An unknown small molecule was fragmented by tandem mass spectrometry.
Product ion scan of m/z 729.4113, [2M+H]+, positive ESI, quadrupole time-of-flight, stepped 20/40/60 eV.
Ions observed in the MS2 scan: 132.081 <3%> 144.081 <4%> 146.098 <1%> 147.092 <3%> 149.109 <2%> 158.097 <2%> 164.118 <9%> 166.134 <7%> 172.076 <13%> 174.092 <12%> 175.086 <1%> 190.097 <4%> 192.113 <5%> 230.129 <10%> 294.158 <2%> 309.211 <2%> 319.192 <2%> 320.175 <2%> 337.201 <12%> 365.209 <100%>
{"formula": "C20H24N6O", "groups": "amide, benzene ring, piperidine, pyrazole", "smiles": "Cc1cccc(-n2nnc(C(=O)N3CCCC(c4cc(C)n[nH]4)C3)c2C)c1"}
